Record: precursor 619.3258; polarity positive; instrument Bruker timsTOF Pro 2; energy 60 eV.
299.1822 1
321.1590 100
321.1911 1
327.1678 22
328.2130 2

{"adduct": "[2M+Na]+", "formula": "C18H22N2O2"}
